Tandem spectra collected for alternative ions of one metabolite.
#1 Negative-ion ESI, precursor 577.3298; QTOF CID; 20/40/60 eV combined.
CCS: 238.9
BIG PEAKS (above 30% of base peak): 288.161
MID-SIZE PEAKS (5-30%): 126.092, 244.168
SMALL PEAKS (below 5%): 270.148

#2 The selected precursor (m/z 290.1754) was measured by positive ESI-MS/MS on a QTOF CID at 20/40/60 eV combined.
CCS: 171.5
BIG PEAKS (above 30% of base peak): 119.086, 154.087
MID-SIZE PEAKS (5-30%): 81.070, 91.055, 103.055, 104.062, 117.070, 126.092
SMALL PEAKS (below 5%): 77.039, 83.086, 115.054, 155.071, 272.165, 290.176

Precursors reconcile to 289.1685 from 577.3298 as [2M-H]-, 289.1681 from 290.1754 as [M+H]+.
- Based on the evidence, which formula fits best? C17H23NO3
- Annotated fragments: from the [M+H]+ precursor, 154.087 C8H12NO2+; 126.092 C7H12NO+; 119.086 C9H11+; 117.070 C9H9+; 91.055 C7H7+
- Translate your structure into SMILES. Cc1ccccc1C(C)NC(=O)C1CCCC(C(=O)O)C1
